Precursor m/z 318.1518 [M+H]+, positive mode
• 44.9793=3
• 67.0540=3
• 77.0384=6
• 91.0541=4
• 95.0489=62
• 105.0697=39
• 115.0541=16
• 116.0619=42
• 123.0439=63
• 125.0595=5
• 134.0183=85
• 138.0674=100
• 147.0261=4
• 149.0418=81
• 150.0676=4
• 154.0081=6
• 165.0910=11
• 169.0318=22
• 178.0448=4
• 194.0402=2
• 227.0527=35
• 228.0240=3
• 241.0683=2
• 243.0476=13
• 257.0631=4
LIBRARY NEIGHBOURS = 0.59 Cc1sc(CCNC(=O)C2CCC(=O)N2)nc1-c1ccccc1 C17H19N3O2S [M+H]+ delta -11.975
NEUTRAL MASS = 317.1449
CANDIDATE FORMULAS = C18H23NO2S (-1.3 ppm), C16H17F2N5 (-2.1 ppm), C11H26ClFN3O2P (+3.2 ppm), C13H26F3NS2 (-4.3 ppm); 18 CHNOPSFCl formulas within 5 ppm
FORMULA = C18H23NO2S
PRECURSOR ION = C18H24NO2S+
FRAGMENTS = 227.0527 C14H11OS+, 169.0318 C8H9O2S+, 149.0418 C9H9S+, 138.0674 C8H10O2+, 123.0439 C7H7O2+, 116.0619 C9H8+, 115.0541 C9H7+, 95.0489 C6H7O+
SMILES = CNC(C)Cc1ccccc1Sc1ccc(OC)c(OC)c1
INSTRUMENT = Orbitrap ID-X
COLLISION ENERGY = 60% (normalized)
